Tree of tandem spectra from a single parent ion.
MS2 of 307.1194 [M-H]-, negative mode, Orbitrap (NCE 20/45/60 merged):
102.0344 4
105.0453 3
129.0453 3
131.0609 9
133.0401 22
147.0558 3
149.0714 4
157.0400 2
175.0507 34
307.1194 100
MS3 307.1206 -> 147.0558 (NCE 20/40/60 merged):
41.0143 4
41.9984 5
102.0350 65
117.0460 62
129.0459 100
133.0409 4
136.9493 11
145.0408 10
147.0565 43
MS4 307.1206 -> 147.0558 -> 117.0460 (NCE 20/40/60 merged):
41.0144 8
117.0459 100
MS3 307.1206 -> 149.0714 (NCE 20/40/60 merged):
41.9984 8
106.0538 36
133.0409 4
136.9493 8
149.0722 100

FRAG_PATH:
C17H15N4O2- -(C9H8N2O)-> C8H7N2O- -(CH2O)-> C7H5N2-
C17H15N4O2- -(C9H6N2O)-> C8H9N2O-
What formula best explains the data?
C17H16N4O2
Any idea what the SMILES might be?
CC(=O)Nc1ccc(NC(=O)c2cccc3ncn(C)c23)cc1
